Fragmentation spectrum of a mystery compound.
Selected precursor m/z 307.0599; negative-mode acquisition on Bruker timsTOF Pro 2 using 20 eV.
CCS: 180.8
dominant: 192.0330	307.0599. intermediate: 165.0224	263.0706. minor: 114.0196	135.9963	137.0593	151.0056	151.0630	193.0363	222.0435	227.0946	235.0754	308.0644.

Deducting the [M-H]- adduct from the precursor gives 307.0599 + 1.0073 = 308.0672 Da.
73 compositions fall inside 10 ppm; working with C13H13ClN4O3 (-1.4 ppm; RDBE 9).
Given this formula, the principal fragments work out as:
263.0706 C12H12ClN4O-, loss of carbon dioxide (CO2)
235.0754 C11H12ClN4-, loss of C2O3
227.0946 C12H11N4O-, loss of CHClO2
222.0435 C10H9ClN3O-, loss of C3H3NO2
192.0330 C9H7ClN3-, loss of C4H5NO3
Here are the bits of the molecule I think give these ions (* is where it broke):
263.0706 *C(C)NC(=O)c1nn(-c2cccc(Cl)c2)nc1C
227.0946 *c1cccc(-n2nc(C)c(C(=O)NC(*)C)n2)c1
222.0435 *C(=O)c1nn(-c2cccc(Cl)c2)nc1C
192.0330 *c1nn(-c2cccc(Cl)c2)nc1C
Answer: C13H13ClN4O3, Cc1nn(-c2cccc(Cl)c2)nc1C(=O)NC(C)C(=O)O
